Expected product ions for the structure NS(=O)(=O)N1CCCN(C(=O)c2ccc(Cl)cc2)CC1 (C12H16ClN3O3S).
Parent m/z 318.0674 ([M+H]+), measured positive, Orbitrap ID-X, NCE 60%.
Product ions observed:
# +++ (> 30 %)
138.9952
# ++ (5–30 %)
129.0107,139.0059
# + (≤ 5 %)
111.0002,111.0445
